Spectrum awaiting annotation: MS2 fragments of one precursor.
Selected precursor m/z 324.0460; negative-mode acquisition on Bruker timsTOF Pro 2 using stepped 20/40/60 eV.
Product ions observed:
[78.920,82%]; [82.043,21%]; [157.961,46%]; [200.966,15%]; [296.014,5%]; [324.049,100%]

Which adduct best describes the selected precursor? [M-H]-. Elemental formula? C12H16BrN5O. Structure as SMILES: C(=O)(NCCc1nncn1CC)c1cc(Br)cn1C. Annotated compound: 4-bromo-N-[2-(4-ethyl-4H-1,2,4-triazol-3-yl)ethyl]-1-methyl-1H-pyrrole-2-carboxamide.
